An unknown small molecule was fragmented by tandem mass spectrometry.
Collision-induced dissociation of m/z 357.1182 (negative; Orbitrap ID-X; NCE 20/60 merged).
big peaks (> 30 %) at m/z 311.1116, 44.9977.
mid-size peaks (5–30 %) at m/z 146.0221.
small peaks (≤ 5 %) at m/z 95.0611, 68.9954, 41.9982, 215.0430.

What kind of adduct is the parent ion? [M+HCOO]-
So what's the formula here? C14H15F3N4O
Tentative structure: Cc1c(C(=O)NC(C)c2ccc(C(F)(F)F)nc2)cnn1C
